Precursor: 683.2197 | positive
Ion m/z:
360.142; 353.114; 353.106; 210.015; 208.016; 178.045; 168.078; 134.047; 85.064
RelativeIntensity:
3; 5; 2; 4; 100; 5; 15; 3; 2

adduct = [2M+Na]+
formula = C16H18N4O2S
smiles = n1nc(SC(C)c2nnc(C)o2)oc1-c1c(C)cc(C)cc1C
instrument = Bruker timsTOF Pro 2
collision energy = 60 eV
ccs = 256.7
